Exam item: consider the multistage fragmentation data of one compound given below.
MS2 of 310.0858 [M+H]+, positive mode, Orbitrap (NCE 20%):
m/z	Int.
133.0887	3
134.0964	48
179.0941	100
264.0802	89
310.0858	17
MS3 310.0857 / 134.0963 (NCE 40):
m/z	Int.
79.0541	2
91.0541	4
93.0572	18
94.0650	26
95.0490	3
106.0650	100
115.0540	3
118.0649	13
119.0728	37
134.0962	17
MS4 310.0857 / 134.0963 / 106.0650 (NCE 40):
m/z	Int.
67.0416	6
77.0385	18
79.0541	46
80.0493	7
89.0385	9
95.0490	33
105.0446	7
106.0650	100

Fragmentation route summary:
C13H16N3O4S+, minus C4H4N2O4S gives C9H12N+, minus C2H4 gives C7H8N+
Neutral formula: C13H15N3O4S
Enter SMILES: CC(C)(C(=O)O)c1ccc(NS(=O)(=O)c2cnc[nH]2)cc1
Compound: 2-[4-(1H-imidazole-4-sulfonamido)phenyl]-2-methylpropanoic acid
